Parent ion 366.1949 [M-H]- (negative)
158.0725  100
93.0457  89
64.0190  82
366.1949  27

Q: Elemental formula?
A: C20H25N5O2
Q: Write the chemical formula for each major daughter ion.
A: 158.0725 C9H8N3-; 93.0457 C5H5N2-; 64.0190 C4H2N-
Q: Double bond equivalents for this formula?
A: 11
Q: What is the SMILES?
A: Cc1c(C(=O)NC2CCN(C(=O)C3CC3)CC2C)cnn1-c1ccncc1
Q: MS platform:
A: Orbitrap ID-X
Q: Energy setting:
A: NCE 30%
